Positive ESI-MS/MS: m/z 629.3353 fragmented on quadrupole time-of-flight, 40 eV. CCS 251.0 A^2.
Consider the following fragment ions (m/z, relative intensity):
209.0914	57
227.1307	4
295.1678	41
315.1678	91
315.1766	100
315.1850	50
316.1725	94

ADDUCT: [2M+H]+
NEUTRAL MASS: 314.1630
FORMULA: C18H22N2O3
FRAGMENTS: 209.0914 C10H13N2O3+
GROUPS: amide; methoxy; benzene ring; piperidine
SMILES: COc1cc(C(=O)N2CCC(c3cc(C)ccc3C)CC2)on1
